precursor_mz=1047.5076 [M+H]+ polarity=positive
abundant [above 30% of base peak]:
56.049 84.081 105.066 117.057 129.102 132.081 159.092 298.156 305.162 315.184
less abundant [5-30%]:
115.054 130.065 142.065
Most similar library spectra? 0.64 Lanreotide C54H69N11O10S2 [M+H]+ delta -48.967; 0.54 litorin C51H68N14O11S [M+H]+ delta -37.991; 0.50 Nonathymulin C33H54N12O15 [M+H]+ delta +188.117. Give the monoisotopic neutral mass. 1046.5014. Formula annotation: C58H66N10O9. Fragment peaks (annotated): 159.092 C10H11N2+, 129.102 C6H13N2O+, 105.066 C3H9N2O2+. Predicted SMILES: NCCCCC1NC(=O)C(Cc2c[nH]c3ccccc23)NC(=O)C(c2ccccc2)NC(=O)C2CC(OC(=O)NCCN)CN2C(=O)C(Cc2ccccc2)NC(=O)C(Cc2ccc(OCc3ccccc3)cc2)NC1=O. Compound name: Pasireotide. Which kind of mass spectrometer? Orbitrap ID-X, MSn scans merged into one pseudo-MS2. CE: merged NCE 20/30/40/60.
